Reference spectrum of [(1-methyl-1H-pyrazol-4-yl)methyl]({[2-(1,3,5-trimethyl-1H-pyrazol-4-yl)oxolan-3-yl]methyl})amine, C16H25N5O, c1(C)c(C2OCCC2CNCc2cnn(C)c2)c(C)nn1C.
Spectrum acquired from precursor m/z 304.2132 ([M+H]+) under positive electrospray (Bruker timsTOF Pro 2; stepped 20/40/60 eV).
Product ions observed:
mz,intensity,formula
95.061,839,C5H7N2+
111.092,88,C6H11N2+
123.092,35,C7H11N2+
124.088,59,C6H10N3+
135.092,48,C8H11N2+
137.108,23,C8H13N2+
149.107,22,C9H13N2+
150.116,21,C9H14N2+
151.123,43,C9H15N2+
181.134,999,C10H17N2O+
205.145,57,
275.187,40,C15H23N4O+
304.214,190,C16H26N5O+
